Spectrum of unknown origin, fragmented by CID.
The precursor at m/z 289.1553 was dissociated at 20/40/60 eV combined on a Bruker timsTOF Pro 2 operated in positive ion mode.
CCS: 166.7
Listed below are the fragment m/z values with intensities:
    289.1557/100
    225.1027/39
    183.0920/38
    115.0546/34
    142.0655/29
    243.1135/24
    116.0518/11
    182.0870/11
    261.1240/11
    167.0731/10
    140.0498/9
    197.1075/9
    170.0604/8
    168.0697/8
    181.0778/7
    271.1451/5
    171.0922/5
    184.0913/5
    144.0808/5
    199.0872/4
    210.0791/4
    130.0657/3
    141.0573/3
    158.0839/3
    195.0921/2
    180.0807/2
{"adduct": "[M+H]+", "neutral_mass": "288.1474", "neutral_losses": "C2H4 (ethylene) to 261.1240; C2H6O (ethanol) to 243.1135", "formula": "C16H20N2O3", "smiles": "CCOC(=O)c1c(NCC(C)O)nc2ccccc2c1C"}
